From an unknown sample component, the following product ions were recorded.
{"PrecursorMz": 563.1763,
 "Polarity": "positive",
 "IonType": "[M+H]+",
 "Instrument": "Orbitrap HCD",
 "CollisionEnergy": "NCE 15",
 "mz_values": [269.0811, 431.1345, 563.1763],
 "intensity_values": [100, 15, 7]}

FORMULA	C27H30O13
SMILES	COc1ccc(-c2coc3cc(OC4OC(CO)C(O)C(O)C4OC4OCC(O)(CO)C4O)ccc3c2=O)cc1
NAME	Glycyroside
MAIN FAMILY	Fabaceae
